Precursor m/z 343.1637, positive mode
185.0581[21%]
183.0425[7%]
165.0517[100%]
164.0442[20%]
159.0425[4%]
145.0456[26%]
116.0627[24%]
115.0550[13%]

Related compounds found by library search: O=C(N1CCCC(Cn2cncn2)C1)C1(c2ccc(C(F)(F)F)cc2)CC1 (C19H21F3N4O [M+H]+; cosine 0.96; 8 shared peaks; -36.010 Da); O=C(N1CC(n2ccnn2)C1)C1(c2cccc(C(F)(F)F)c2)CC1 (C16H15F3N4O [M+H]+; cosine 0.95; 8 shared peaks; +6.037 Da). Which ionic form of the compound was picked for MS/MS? [M+H]+. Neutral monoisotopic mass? 342.1555. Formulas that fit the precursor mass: C12H27FN4O2S2 (+1.4 ppm), C17H21F3N2O2 (+2.7 ppm), C10H24FN6O4P (-4.8 ppm), C12H28ClN4O3P (-6.8 ppm), C14H25F3N2O2S (-7.2 ppm); 57 CHNOPSFCl formulas within 10 ppm. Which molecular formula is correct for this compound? C17H21F3N2O2. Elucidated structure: NCC1CN(C(=O)C2(c3ccc(C(F)(F)F)cc3)CC2)CCCO1. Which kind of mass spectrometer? Bruker timsTOF Pro 2. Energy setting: 60 eV. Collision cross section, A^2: 178.7.
